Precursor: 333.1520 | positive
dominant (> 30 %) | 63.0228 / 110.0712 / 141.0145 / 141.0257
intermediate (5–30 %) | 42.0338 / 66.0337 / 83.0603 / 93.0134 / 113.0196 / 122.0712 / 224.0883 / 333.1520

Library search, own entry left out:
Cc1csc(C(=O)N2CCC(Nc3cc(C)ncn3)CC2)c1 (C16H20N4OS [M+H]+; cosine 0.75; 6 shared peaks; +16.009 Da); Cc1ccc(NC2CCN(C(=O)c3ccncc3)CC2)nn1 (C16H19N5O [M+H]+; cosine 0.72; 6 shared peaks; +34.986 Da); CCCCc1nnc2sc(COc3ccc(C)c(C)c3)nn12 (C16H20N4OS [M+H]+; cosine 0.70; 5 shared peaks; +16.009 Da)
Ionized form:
[M+H]+
What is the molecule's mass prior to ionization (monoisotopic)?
332.1449
Formula:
C17H18F2N4O
Annotated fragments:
141.0145 C7H3F2O+; 110.0712 C5H8N3+; 63.0228 C5H3+
Index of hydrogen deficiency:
10
Resolved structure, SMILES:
c1(C(=O)N2CCC(Nc3cc(C)ncn3)CC2)c(F)cccc1F
Instrument:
Orbitrap ID-X, MSn scans merged into one pseudo-MS2
Which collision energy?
merged NCE 20/40/45/60
